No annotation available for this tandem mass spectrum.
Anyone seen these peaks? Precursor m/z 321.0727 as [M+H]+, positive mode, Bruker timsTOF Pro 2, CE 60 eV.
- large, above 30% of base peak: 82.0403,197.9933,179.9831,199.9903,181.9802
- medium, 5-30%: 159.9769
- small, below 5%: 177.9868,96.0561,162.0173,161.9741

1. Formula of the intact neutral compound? C12H12ClF3N4O
2. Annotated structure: CC(C)n1ncnc1Cn1cc(C(F)(F)F)cc(Cl)c1=O
